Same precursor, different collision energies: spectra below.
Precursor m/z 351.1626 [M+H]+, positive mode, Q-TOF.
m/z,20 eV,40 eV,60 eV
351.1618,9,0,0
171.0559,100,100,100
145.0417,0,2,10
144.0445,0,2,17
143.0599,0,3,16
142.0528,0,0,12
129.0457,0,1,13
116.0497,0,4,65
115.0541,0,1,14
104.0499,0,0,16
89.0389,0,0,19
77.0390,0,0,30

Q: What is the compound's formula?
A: C20H19FN4O
Q: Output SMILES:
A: O=C(c1cnn(-c2ccccc2)c1)N1CCN(c2ccc(F)cc2)CC1
